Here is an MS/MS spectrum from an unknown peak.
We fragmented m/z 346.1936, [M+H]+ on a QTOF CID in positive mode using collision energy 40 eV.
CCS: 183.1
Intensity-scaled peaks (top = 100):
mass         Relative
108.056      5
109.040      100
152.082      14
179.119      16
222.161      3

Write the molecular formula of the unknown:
C19H24FN3O2
In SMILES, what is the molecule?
CCC(CC)n1nc(C(=O)N2CCOc3ccc(F)cc3C2)cc1C
Common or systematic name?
7-fluoro-4-[5-methyl-1-(pentan-3-yl)-1H-pyrazole-3-carbonyl]-2,3,4,5-tetrahydro-1,4-benzoxazepine
